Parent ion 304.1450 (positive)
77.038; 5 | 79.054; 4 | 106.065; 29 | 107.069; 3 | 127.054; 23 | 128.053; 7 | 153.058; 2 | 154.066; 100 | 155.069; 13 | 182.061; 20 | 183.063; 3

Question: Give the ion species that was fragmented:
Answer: [M+H]+
Question: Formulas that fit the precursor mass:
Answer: C19H17N3O (+1.9 ppm), C11H18F5N3O (+2.4 ppm), C10H24Cl2FN5 (-5.1 ppm), C12H14FN9 (+6.9 ppm), C15H23ClFNO2 (-8.0 ppm); 29 CHNOPSFCl formulas within 10 ppm
Question: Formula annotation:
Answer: C19H17N3O
Question: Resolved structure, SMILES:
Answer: n1ccc(C)cc1CNC(=O)c1cncc(-c2ccccc2)c1
Question: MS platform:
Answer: Bruker timsTOF Pro 2
Question: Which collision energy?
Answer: 40 eV
Question: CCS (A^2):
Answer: 181.0
